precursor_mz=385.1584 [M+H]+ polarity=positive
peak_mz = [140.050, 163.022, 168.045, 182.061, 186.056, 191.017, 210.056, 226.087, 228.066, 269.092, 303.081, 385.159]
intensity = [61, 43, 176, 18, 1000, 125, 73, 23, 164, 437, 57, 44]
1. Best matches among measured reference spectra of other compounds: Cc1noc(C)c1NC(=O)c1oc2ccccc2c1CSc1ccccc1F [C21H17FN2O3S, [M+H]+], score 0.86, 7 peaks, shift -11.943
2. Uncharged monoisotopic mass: 384.1508
3. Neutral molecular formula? C21H24N2O3S
4. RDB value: 11
5. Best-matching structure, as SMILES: S(Cc1c(C(=O)Nc2c(C)noc2C)oc2ccccc12)C1CCCCC1
6. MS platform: Bruker timsTOF Pro 2
7. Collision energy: stepped 20/40/60 eV
8. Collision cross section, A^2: 194.7
